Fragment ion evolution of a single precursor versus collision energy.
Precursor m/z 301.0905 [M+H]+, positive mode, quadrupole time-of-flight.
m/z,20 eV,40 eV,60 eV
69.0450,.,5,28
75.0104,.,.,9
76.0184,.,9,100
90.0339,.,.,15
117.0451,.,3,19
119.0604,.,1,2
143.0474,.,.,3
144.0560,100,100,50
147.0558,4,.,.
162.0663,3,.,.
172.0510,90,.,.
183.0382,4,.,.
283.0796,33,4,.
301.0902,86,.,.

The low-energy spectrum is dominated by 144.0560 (C8H6N3+), the high-energy spectrum by 76.0184 (C5H2N+).
Q: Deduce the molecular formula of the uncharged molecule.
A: C15H10F2N4O
Q: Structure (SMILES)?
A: c1(F)cc(F)ccc1NC(=O)c1cc(-n2cccn2)ccn1
Q: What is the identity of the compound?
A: N-(2,4-difluorophenyl)-4-(1H-pyrazol-1-yl)pyridine-2-carboxamide
